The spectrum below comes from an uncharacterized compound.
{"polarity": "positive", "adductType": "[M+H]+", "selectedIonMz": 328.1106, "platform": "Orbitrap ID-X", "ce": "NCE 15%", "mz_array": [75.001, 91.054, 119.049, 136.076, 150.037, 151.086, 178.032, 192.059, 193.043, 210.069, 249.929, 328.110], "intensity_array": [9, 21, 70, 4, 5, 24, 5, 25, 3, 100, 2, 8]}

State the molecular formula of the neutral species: C17H17N3O2S
Top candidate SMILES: Cc1cccc(C(=O)NC(=S)NNC(=O)Cc2ccccc2)c1
